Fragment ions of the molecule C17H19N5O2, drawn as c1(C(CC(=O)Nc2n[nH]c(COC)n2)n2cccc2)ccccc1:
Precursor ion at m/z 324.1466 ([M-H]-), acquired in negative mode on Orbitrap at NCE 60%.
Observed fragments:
257.1035;9.5(C13H13N4O2-)  171.0562;2.3  153.0411;73.8(C5H5N4O2-)  127.0619;86.5(C4H7N4O-)  123.0305;3.0(C4H3N4O-)  121.0148;6.4(C4HN4O-)  113.0464;7.6(C3H5N4O-)  109.0148;3.9(C3HN4O-)  97.0514;8.3(C3H5N4-)  95.0360;2.1(C3H3N4-)  83.0357;14.9(C2H3N4-)  67.0296;3.1(C3H3N2-)  66.0343;100.0(C4H4N-)  41.9980;4.4(CNO-)
